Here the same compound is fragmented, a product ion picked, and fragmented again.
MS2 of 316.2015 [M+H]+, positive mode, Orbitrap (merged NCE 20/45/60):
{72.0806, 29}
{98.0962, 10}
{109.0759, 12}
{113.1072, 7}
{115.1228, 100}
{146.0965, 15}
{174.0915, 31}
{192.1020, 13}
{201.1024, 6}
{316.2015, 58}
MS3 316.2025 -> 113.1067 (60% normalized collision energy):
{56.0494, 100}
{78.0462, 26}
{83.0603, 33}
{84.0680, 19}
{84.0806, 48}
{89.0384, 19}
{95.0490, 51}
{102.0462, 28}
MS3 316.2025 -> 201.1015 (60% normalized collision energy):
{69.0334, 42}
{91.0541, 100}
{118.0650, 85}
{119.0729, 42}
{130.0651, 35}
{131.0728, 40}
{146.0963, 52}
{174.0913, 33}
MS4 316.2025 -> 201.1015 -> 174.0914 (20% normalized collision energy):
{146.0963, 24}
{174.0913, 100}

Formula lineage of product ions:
C18H26N3O2+ -(C12H13NO2)-> C6H13N2+
C18H26N3O2+ -(C6H13NO)-> C12H13N2O+ -(CHN)-> C11H12NO+
Formula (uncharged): C18H25N3O2
Structure, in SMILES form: C1CN(C(=O)Cc2cccc(N3CCCC3=O)c2)CCN1CC
